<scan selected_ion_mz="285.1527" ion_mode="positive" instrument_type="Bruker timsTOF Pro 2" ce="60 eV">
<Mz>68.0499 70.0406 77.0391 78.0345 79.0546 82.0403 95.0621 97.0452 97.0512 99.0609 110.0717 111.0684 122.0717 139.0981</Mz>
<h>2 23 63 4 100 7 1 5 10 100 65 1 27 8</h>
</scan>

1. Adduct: [M+H]+
2. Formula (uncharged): C13H18F2N4O
3. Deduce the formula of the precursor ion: C13H19F2N4O+
4. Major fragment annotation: 122.0717 C6H8N3+, 110.0717 C5H8N3+, 99.0609 C6H8F+, 79.0546 C6H7+, 77.0391 C6H5+
5. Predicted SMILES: c1(CNC(=O)C2CCCC(F)(F)C2)nncn1C1CC1
